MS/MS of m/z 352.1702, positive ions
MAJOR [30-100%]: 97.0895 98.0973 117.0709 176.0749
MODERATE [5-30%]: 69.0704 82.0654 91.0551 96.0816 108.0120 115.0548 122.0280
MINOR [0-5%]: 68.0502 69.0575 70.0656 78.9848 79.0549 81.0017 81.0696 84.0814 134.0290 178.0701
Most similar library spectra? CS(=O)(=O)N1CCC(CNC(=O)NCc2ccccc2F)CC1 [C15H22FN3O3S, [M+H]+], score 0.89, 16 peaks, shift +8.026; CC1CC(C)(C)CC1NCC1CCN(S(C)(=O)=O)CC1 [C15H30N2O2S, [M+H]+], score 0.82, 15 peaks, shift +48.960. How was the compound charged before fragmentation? [M+H]+. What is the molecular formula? C17H25N3O3S. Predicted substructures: sulfonamide, urea, benzene ring, piperidine. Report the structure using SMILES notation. S(C)(=O)(=O)N1CCC(CNC(=O)NC2Cc3ccccc3C2)CC1. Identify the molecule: 3-(2,3-dihydro-1H-inden-2-yl)-1-[(1-methanesulfonylpiperidin-4-yl)methyl]urea. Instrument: Bruker timsTOF Pro 2. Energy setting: 60 eV. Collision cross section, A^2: 181.8.
